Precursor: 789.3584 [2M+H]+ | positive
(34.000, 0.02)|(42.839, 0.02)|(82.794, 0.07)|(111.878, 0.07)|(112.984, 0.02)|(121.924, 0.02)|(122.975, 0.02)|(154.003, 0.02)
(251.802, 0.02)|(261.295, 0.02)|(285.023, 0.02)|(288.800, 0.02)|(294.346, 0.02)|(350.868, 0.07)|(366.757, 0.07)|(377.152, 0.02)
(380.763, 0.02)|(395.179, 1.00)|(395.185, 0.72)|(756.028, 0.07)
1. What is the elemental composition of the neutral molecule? C20H22N6O3
2. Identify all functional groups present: amide; methoxy; tertiary amine; benzene ring; piperidine
3. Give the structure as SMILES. N1(Cc2ccc(C(N)=O)cc2)CCC(OC)(c2nc(-c3cnccn3)no2)CC1
4. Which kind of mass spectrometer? Bruker timsTOF Pro 2
5. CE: 20 eV
6. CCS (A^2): 279.7
